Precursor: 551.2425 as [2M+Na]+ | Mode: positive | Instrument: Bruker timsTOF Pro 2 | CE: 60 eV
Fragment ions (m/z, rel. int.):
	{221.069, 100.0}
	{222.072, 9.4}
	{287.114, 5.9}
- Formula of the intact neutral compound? C17H16N2O
- Peak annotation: 287.114 C17H16N2NaO+; 221.069 C12H10N2NaO+
- Substructure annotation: amide; benzene ring; pyridine
- Give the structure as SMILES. O=C(Nc1cccc2cccnc12)C1CC2C=CC1C2
